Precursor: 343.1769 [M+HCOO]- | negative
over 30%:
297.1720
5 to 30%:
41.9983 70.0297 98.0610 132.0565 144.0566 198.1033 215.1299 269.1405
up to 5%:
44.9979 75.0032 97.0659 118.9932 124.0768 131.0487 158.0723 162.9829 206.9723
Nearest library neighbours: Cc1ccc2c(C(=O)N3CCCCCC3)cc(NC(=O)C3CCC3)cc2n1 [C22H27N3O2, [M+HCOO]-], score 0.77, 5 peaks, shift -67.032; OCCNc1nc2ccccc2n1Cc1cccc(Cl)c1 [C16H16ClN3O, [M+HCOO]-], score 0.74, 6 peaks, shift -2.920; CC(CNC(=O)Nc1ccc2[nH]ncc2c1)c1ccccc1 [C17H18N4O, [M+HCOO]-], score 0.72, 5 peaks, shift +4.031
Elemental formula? C17H22N4O
Fragmentation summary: 297.1720 C17H21N4O-; 269.1405 C15H17N4O-; 132.0565 C7H6N3-; 98.0610 C5H8NO-; 70.0297 C3H4NO-
Which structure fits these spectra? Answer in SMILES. O=C(NC1CCN(c2nc3ccccc3[nH]2)CC1)C1CCC1
Which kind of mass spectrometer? Orbitrap ID-X, MSn scans merged into one pseudo-MS2
CE: merged NCE 15/20/40/60
